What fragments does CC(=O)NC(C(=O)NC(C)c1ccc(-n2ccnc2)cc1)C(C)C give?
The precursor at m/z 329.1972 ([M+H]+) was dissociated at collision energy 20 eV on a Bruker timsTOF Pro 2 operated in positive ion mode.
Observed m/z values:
114.091  7.1 C6H12NO+; 142.087  3.4 C7H12NO2+; 171.092  95.4 C11H11N2+; 188.118  14.7 C11H14N3+; 329.198  100.0 C18H25N4O2+
